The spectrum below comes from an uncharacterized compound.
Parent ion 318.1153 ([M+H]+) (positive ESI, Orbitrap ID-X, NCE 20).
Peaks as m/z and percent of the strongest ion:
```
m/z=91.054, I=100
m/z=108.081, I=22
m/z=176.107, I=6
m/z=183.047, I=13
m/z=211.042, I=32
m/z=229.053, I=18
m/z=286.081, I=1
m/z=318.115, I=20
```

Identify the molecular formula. C17H19NO3S. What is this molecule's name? N-benzyl-4-(phenylsulfonyl)butanamide. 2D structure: S(=O)(=O)(CCCC(=O)NCc1ccccc1)c1ccccc1.
